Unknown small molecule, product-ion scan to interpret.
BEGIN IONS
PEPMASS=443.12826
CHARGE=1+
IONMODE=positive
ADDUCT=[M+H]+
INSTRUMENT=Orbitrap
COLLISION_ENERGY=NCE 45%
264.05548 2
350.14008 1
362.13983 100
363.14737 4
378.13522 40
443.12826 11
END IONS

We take [M+H]+, so the intact neutral weighs 443.12826 - 1.0073 = 442.1210 Da.
Formula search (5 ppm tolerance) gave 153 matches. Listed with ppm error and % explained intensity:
C19H23FN2O7S 0.0 ppm, 100%
C15H19F5N6O2S -0.1 ppm, 100%
C16H28Cl2N4O4S +0.3 ppm, 100%
C23H18N6O2S -0.5 ppm, 100%
C15H22N8O4S2 +1.0 ppm, 100%
Fragment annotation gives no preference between C23H18N6O2S and C15H22N8O4S2; C23H18N6O2S is the formula (-0.5 ppm, RDBE 18).
So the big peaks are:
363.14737 C23H17N5+, loss of H2NO2S
362.13983 C23H16N5+, loss of H3NO2S
Fragment-to-structure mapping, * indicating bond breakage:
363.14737 *c1ccc(Nc2nc(-c3cccc(-c4ccccc4)c3)c3[nH]cnc3n2)cc1
362.13983 *c1ccc(Nc2nc(-c3cccc(-c4ccccc4)c3)c3[nH]cnc3n2)cc1
Compound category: Organoheterocyclic compounds > Diazines > Pyrimidines and pyrimidine derivatives
So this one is CDK2 inhibitor 73, C23H18N6O2S, with SMILES NS(=O)(=O)c1ccc(Nc2nc(-c3cccc(-c4ccccc4)c3)c3[nH]cnc3n2)cc1.
